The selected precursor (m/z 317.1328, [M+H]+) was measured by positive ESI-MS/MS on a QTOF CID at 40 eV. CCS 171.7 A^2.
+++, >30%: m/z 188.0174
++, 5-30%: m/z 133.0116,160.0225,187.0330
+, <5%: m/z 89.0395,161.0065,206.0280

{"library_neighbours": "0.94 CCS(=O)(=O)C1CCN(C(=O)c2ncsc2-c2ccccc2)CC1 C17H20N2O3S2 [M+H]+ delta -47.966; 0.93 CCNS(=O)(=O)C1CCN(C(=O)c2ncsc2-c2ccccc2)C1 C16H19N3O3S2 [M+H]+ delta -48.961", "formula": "C17H20N2O2S", "precursor_ion": "C17H21N2O2S+", "fragments": "188.0174 C10H6NOS+; 187.0330 C10H7N2S+; 160.0225 C9H6NS+", "smiles": "COCCC1(C)CN(C(=O)c2ncsc2-c2ccccc2)C1"}
